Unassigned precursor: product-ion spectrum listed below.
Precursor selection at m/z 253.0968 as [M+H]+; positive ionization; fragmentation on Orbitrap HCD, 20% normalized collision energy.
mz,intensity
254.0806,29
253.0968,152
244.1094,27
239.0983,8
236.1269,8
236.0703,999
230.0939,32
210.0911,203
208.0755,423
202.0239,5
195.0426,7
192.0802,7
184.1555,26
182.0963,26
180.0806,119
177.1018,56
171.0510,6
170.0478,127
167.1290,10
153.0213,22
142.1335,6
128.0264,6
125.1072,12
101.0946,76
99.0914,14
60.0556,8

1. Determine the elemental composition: C15H12N2O2
2. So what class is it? Organoheterocyclic compounds > Benzazepines > Dibenzazepines
3. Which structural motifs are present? ketone, urea, benzene ring
4. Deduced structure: NC(=O)N1c2ccccc2CC(=O)c2ccccc21
5. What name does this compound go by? Oxcarbazepine
